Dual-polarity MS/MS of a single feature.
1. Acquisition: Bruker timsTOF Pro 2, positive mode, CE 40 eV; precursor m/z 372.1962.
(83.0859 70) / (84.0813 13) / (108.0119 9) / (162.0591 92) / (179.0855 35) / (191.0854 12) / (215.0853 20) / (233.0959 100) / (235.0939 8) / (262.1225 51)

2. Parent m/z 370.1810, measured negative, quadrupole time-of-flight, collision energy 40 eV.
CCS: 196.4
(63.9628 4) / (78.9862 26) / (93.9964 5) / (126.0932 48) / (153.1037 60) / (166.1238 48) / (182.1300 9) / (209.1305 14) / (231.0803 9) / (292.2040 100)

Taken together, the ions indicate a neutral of 371.1889 from 372.1962 as [M+H]+; 371.1883 from 370.1810 as [M-H]-.
1. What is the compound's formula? C17H29N3O4S
2. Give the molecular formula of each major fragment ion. from the [M-H]- precursor, 292.2040 C16H26N3O2-, 166.1238 C10H16NO-, 153.1037 C8H13N2O-, 126.0932 C7H12NO-, 78.9862 CH3O2S-
3. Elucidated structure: CS(=O)(=O)N1CCC(CNC(=O)C2CN(C(=O)C3CCCCC3)C2)C1
